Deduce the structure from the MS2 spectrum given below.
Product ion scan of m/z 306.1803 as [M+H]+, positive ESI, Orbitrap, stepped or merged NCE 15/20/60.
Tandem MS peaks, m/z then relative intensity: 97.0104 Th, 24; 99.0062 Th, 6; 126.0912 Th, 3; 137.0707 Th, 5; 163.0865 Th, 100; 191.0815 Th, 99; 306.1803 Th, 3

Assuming [M+H]+, what neutral mass results? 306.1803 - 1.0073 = 305.1730 Da.
With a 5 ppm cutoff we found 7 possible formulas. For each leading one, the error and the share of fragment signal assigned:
C11H24ClN7O -0.2 ppm, 43%
C9H20FN9O2 +2.0 ppm, 48%
C16H23N3O3 -3.0 ppm, 90%
Result: C16H23N3O3 explains the most MS/MS signal at -3.0 ppm, RDBE 7.
Diagnostic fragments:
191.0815 C10H11N2O2+, loss of C6H13NO
163.0865 C9H11N2O+, loss of C7H13NO2
137.0707 C7H9N2O+, loss of C9H15NO2
Fragment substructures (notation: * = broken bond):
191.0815 *C(=O)C(C)n1nc2c(cc1=O)CCC2
163.0865 *C(C)n1nc2c(cc1=O)CCC2
137.0707 *n1nc2c(cc1=O)CCC2
Best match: n1c2c(cc(=O)n1C(C)C(=O)NCC1CCOCC1)CCC2 [C16H23N3O3]
